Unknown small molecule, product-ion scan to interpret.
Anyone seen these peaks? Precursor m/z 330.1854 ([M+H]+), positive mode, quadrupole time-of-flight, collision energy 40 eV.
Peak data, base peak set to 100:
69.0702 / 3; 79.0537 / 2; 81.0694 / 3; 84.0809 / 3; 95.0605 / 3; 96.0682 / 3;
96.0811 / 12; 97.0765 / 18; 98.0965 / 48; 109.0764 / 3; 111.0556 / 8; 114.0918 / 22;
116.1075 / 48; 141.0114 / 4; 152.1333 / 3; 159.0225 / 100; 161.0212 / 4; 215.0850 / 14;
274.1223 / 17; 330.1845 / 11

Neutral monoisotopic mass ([M+H]+): 330.1854 - 1.0073 = 329.1781 Da
Tolerance 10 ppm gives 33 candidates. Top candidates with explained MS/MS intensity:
C23H23NO +0.5 ppm, 86%
C13H21F2N7O +1.7 ppm, 91%
C15H27N3O3S +2.5 ppm, 98%
C12H25F2N3O5 +5.8 ppm, 82%
C15H27N3O3S (+2.5 ppm, RDBE 4) gives the best fit to the product ions.
Top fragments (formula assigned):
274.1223 C11H20N3O3S+, loss of butene (C4H8)
215.0850 C9H15N2O2S+, loss of C6H13NO
159.0225 C5H7N2O2S+, loss of C10H21NO
116.1075 C6H14NO+, loss of C9H14N2O2S
114.0918 C6H12NO+, loss of C9H16N2O2S
98.0965 C6H12N+, loss of C9H16N2O3S
97.0765 C5H9N2+, loss of C10H19NO3S
Formula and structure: C15H27N3O3S; Cc1nn(CC(C)C)c(C)c1S(=O)(=O)N1CC(C)C(CO)C1
